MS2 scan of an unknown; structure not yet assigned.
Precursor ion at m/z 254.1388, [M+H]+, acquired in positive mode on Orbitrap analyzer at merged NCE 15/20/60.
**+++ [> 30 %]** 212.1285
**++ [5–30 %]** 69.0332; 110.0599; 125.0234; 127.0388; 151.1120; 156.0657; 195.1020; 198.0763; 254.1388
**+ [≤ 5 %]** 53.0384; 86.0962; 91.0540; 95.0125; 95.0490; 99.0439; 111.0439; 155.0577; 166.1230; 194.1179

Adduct [M+H]+ -> M = 254.1388 - 1.0073 = 253.1315 Da
My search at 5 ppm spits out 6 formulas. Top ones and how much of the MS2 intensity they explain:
C13H19NO4 +0.5 ppm, 100%
C11H21F2NOS +1.3 ppm, 85%
C8H20ClN5O2 +3.8 ppm, 11%
C7H20N5O3P +4.5 ppm, 71%
m/z 111.0439 fits C6H7O2+ from C13H19NO4 but has no sub-formula in C11H21F2NOS.
Best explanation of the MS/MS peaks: C13H19NO4 (+0.5 ppm, RDBE 5).
Explained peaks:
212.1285 C11H18NO3+, loss of ketene (C2H2O)
198.0763 C9H12NO4+, loss of C4H8
195.1020 C11H15O3+, loss of C2H5NO
156.0657 C7H10NO3+, loss of C6H10O
151.1120 C10H15O+, loss of C3H5NO3
127.0388 C6H7O3+, loss of C7H13NO
125.0234 C6H5O3+, loss of C7H15NO
110.0599 C6H8NO+, loss of C7H12O3
69.0332 C4H5O+, loss of C9H15NO3
Fragments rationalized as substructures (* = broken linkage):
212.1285 *NC(c1cc(OC)cc(=O)o1)C(C)CC
198.0763 *C(NC(C)=O)c1cc(OC)cc(=O)o1
195.1020 *C(c1cc(OC)cc(=O)o1)C(C)CC
156.0657 *NC(*)c1cc(OC)cc(=O)o1
The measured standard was Campyrone A (C13H19NO4), SMILES CCC(C)C(NC(C)=O)c1cc(OC)cc(=O)o1.
Stereochemical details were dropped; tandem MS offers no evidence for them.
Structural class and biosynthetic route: Polyketides; Cyclic polyketides; 2-pyrone derivatives
